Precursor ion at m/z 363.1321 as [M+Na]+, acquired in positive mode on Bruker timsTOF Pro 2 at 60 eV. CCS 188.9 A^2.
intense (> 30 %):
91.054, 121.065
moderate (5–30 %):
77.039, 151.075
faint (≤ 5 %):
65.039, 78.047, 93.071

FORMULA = C19H20N2O4
SMILES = COc1ccc(CN(C)C(=O)COc2ccccc2C#N)c(OC)c1
